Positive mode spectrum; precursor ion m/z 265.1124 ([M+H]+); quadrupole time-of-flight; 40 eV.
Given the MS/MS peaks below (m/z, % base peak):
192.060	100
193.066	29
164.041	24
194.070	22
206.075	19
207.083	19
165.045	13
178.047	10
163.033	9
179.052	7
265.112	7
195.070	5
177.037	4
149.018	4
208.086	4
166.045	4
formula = C12H16N4OS
smiles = CCc1cc2c(N(C)CC(=O)NC)ncnc2s1
